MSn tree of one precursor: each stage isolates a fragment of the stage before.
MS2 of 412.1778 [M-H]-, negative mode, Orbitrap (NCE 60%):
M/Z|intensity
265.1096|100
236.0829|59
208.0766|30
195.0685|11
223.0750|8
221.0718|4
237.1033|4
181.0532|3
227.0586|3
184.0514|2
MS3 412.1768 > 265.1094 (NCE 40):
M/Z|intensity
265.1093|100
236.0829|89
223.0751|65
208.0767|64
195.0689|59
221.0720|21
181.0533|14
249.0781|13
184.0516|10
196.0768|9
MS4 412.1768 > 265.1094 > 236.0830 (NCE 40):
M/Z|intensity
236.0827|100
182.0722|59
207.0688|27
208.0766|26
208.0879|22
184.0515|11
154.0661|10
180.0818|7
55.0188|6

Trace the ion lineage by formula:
C24H22N5O2- -(C9H9NO)-> C15H13N4O- -(CH3N)-> C14H10N3O-
Which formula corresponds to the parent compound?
C24H23N5O2
Structural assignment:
CCc1cccc(NC(=O)N2CCc3nc4cc(-c5ccccc5)[nH]n4c(=O)c3C2)c1
